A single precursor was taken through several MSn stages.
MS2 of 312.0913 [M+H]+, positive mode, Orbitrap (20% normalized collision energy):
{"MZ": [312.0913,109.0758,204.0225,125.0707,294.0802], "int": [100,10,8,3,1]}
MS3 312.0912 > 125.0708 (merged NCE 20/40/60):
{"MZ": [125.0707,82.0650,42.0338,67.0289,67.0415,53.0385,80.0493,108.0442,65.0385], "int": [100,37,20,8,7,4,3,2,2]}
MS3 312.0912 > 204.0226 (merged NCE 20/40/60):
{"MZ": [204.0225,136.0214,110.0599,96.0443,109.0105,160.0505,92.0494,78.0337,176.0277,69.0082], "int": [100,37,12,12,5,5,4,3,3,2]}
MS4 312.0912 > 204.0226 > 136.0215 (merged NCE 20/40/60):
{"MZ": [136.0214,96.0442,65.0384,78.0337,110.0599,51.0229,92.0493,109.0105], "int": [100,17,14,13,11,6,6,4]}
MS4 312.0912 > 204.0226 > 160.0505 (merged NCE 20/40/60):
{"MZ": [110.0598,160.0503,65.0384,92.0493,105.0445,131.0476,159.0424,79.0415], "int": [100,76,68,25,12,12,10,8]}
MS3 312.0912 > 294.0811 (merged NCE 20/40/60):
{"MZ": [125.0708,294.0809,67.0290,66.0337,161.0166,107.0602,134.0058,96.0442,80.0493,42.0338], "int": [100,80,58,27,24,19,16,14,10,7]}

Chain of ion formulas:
C15H14N5OS+ -(C6H8N2)-> C9H6N3OS+ -(CS)-> C8H6N3O+
C15H14N5OS+ -(H2O)-> C15H12N5S+
FORMULA	C15H13N5OS
SMILES	Cc1cc(C)nc(C(=O)Nc2nc(-c3ccccn3)cs2)n1
